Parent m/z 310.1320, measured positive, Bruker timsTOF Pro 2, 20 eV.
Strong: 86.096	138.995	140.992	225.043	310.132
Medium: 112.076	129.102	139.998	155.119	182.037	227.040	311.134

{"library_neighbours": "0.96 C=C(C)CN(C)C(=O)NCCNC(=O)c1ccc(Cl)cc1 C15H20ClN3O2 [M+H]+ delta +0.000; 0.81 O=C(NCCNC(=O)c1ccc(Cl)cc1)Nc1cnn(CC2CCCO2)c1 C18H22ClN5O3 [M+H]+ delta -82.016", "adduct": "[M+NH4]+", "neutral_mass": "292.0979", "formula": "C15H17ClN2O2", "precursor_ion": "C15H21ClN3O2+", "rdbe": "8", "smiles": "C1CCCC1(C#N)C(=O)Nc1ccc(Cl)cc1OCC"}
